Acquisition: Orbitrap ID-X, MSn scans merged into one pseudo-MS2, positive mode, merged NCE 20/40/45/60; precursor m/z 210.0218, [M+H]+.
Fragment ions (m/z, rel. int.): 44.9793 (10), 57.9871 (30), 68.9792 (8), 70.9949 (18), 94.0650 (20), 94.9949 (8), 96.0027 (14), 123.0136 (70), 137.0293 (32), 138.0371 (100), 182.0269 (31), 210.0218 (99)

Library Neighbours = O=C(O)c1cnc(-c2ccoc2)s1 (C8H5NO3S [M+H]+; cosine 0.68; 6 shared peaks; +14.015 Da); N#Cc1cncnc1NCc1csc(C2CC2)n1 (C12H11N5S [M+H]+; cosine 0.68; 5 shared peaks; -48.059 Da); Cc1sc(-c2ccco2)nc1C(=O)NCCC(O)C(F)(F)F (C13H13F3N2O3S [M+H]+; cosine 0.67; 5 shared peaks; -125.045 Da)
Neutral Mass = 209.0147
Formula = C9H7NO3S
Fragments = 182.0269 C8H8NO2S+, 138.0371 C7H8NS+, 137.0293 C7H7NS+, 123.0136 C6H5NS+
Smiles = Cc1sc(-c2ccco2)nc1C(=O)O
